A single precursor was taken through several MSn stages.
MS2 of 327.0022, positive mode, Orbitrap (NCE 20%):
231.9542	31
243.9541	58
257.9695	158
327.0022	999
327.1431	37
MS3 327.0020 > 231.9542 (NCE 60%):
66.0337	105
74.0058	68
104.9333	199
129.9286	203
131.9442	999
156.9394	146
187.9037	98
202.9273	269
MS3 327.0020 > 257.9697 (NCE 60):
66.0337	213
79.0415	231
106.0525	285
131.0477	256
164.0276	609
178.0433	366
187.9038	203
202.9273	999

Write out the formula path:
C10H12BrN6S+ -(C4H5N3)-> C6H7BrN3S+
C10H12BrN6S+ -(C2H3N3)-> C8H9BrN3S+
adduct: [M+H]+
formula: C10H11BrN6S
smiles: CSc1ncc(Br)c(N2CC(n3nccn3)C2)n1
name: 5-bromo-2-(methylsulfanyl)-4-[3-(2H-1,2,3-triazol-2-yl)azetidin-1-yl]pyrimidine
